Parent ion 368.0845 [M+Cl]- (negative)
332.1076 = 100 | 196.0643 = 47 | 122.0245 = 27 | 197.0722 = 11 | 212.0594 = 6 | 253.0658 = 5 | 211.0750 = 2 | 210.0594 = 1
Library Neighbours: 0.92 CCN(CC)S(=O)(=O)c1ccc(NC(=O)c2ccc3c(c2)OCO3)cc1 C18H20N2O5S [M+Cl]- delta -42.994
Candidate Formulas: C10H18F3N3O6 (+1.0 ppm), C16H19N3O3S (+1.2 ppm), C13H20FN3O4S (-2.3 ppm), C15H24ClNO3S (-4.3 ppm), C10H22Cl2FN5O2 (+4.9 ppm); 34 CHNOPSFCl formulas within 5 ppm
Formula: C16H19N3O3S
Rdbe: 9
Groups: amide, sulfonamide, benzene ring, pyridine
Smiles: CC(C)(C)NS(=O)(=O)c1ccc(NC(=O)c2ccncc2)cc1
Name: N-[4-(tert-butylsulfamoyl)phenyl]pyridine-4-carboxamide
Instrument: Orbitrap ID-X
Collision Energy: NCE 15/20/60 merged
